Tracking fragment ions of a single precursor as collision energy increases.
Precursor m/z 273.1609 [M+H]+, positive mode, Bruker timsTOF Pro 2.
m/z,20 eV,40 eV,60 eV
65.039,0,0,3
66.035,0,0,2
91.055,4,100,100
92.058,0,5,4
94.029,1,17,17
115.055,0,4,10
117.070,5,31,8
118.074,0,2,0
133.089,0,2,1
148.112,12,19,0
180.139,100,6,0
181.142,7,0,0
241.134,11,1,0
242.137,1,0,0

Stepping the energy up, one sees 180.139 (C11H18NO+) lose its lead to 91.055 (C7H7+).
Q: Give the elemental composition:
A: C16H20N2O2
Q: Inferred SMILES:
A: c1(C(=O)N(C)C(COC)Cc2ccccc2)ccc[nH]1
